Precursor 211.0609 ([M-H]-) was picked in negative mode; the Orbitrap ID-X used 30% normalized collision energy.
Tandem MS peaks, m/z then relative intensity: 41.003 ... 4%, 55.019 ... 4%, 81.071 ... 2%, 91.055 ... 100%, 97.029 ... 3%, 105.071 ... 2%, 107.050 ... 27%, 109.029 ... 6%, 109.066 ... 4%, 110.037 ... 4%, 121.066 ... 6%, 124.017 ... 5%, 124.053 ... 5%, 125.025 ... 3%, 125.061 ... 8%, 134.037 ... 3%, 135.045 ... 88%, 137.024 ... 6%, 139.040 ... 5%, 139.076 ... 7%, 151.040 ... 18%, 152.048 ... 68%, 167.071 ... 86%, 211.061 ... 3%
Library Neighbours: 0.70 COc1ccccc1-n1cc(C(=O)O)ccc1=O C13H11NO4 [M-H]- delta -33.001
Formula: C10H12O5
Fragments: 167.071 C9H11O3-; 152.048 C8H8O3-; 135.045 C8H7O2-; 107.050 C7H7O-; 91.055 C7H7-
Class: Pyranones and derivatives
Smiles: C(=O)(O)CC(C)c1cc(OC)cc(=O)o1
